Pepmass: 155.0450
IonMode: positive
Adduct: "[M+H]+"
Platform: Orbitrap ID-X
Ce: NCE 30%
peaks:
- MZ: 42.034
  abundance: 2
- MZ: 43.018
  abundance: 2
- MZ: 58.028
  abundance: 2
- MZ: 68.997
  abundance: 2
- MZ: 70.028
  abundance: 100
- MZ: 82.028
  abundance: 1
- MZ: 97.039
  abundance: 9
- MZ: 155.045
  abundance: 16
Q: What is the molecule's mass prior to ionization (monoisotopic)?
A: 154.0378
Q: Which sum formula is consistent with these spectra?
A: C6H6N2O3
Q: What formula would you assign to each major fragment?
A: 97.039 C4H5N2O+
Q: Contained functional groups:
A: carboxylic acid; pyrimidine
Q: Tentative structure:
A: O=C(O)Cn1cnccc1=O
